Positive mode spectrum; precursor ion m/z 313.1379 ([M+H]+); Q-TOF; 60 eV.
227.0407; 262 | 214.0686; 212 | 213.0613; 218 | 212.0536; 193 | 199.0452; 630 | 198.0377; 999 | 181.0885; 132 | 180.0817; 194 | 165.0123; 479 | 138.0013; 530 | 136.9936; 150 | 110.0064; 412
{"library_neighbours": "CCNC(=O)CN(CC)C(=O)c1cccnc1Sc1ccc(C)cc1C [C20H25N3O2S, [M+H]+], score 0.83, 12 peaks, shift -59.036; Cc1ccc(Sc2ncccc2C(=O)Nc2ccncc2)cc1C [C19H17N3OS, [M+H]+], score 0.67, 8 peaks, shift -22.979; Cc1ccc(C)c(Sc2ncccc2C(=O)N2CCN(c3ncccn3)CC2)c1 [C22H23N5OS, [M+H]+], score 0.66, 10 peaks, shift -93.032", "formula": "C18H20N2OS", "fragments": "227.0407 C13H9NOS+, 214.0686 C13H12NS+, 213.0613 C13H11NS+, 199.0452 C12H9NS+, 198.0377 C12H8NS+, 165.0123 C7H5N2OS+, 138.0013 C6H4NOS+, 110.0064 C5H4NS+", "smiles": "Cc1ccc(C)c(Sc2ncccc2C(=O)N2CCCC2)c1", "name": "2-[(2,5-dimethylphenyl)sulfanyl]-3-(pyrrolidine-1-carbonyl)pyridine"}
